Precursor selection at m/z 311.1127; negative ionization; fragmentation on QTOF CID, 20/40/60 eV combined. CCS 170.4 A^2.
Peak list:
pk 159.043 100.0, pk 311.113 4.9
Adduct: [M-H]-
Formula: C14H15F3N4O
Smiles: Cc1nnc(CNC(=O)Cc2cccc(C(F)(F)F)c2)n1C
